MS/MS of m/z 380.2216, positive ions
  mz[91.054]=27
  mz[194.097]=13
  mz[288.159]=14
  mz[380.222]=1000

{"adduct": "[M+H]+", "candidate_formulas": "C22H31F2NS (-0.5 ppm), C24H29NO3 (-1.1 ppm), C19H30ClN5O (+1.1 ppm), C19H29F4NO2 (+2.3 ppm); 22 CHNOPSFCl formulas within 5 ppm", "formula": "C24H29NO3", "smiles": "COc1cc2c(cc1OC)C(=O)C(CC1CCN(Cc3ccccc3)CC1)C2", "name": "donepezil", "instrument": "Orbitrap ID-X", "collision_energy": "NCE 20"}
